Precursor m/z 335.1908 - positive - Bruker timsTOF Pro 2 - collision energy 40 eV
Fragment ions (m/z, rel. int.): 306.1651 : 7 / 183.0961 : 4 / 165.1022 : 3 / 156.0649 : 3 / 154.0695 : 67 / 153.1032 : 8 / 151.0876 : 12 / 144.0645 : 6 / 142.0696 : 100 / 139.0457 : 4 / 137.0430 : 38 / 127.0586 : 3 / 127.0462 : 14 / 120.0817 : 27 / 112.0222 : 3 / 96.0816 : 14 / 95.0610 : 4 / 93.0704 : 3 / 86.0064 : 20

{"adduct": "[M+H]+", "neutral_mass": "334.1827", "precursor_ion": "C17H27N4OS+", "fragments": "154.0695 C8H12NS+, 142.0696 C7H12NS+, 137.0430 C8H9S+, 120.0817 C8H10N+, 86.0064 C3H4NS+", "formula": "C17H26N4OS", "rdbe": "7", "groups": "secondary amine; pyrazole; thiazole", "smiles": "Cn1nccc1C1OCCC1CNCc1cnc(C(C)(C)C)s1"}
